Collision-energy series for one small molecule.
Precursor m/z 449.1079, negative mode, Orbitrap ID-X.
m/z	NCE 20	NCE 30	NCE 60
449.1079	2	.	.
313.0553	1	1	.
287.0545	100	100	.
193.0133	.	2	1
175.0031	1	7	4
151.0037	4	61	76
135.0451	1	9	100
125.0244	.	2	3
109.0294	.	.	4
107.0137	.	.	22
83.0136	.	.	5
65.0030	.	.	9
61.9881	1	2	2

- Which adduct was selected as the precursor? [M-H]-
- Which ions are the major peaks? 151.0037 C7H3O4-, 135.0451 C8H7O2-, 107.0137 C6H3O2-
- So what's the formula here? C21H22O11
- Assigned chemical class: Phenylpropanoids and polyketides > Flavonoids > Flavonoid glycosides
- SMILES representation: O=C1CC(c2ccc(O)c(O)c2)Oc2cc(OC3OC(CO)C(O)C(O)C3O)cc(O)c21
- State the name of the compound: Eriodictyol-7-O-glucoside
- Has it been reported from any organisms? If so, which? Viscum coloratum, Viscum articulatum, among others
